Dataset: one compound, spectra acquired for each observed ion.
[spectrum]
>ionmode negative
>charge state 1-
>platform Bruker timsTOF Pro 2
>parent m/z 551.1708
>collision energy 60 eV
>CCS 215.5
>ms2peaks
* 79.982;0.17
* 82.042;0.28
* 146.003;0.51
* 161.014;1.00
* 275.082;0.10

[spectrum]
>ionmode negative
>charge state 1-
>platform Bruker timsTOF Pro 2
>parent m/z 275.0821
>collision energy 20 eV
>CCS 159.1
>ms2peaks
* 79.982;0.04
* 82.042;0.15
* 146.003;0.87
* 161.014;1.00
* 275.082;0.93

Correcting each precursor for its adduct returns 276.0890 from 551.1708 as [2M-H]-; 276.0894 from 275.0821 as [M-H]-.
Best-fit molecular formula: C9H16N4O4S
Exercise: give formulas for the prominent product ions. from the [M-H]- precursor, 161.014 C3H5N4O2S-, 146.003 C3H4N3O2S-, 82.042 C3H4N3-, 79.982 H2NO2S-
What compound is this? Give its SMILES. CCC(C)C(NS(=O)(=O)c1cnn(C)n1)C(=O)O
